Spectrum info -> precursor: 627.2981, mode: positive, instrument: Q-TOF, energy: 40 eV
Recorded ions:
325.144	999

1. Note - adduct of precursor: [2M+Na]+
2. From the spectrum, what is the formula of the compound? C16H19FN4O
